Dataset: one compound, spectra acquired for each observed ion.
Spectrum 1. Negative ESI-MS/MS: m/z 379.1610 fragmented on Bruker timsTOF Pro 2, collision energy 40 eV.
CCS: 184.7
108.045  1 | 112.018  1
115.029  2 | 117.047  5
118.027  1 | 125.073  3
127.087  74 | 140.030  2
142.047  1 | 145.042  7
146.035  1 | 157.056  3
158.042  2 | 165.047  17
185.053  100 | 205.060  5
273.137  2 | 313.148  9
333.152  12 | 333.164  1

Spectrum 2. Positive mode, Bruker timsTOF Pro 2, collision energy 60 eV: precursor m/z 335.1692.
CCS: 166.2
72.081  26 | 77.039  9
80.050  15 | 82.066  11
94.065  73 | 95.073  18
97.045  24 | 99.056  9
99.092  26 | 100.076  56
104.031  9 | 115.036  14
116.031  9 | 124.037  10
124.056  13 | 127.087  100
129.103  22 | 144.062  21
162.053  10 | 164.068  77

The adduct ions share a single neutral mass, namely 334.1628 from 379.1610 as [M+HCOO]-; 334.1619 from 335.1692 as [M+H]+.
FORMULA: C14H21F3N4O2
FRAGMENTS: from the [M+HCOO]- precursor, 333.152 C14H20F3N4O2-, 313.148 C14H19F2N4O2-, 185.053 C8H7F2N2O-, 165.047 C8H6FN2O-, 127.087 C6H11N2O-
SMILES: C12(CNC(=O)N3CCN(CC)C(=O)C3)CNCC1(C(F)(F)F)C2
